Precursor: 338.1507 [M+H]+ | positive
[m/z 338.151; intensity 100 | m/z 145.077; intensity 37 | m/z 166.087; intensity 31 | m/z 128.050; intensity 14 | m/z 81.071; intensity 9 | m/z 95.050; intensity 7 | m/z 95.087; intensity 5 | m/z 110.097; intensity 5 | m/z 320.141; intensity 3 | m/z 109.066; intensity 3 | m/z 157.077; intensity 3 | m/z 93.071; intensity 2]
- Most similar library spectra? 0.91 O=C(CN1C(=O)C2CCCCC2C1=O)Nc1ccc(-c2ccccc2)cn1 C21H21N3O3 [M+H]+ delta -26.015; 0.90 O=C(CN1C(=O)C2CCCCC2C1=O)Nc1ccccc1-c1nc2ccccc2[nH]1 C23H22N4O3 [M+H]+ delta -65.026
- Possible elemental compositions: C11H21ClFN7O2 (+1.5 ppm), C19H19N3O3 (+2.3 ppm), C17H21F2N3S (+3.0 ppm), C18H24ClNO3 (-3.1 ppm); 49 CHNOPSFCl formulas within 10 ppm
- Which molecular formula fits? C19H19N3O3
- Determine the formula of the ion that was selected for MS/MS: C19H20N3O3+
- Which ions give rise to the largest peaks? 166.087 C9H12NO2+; 145.077 C9H9N2+; 128.050 C9H6N+; 95.050 C6H7O+; 81.071 C6H9+
- SMILES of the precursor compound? O=C(CN1C(=O)C2CCCCC2C1=O)Nc1ccc2ccccc2n1
- MS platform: Bruker timsTOF Pro 2
- Energy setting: 20/40/60 eV combined
- CCS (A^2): 181.8
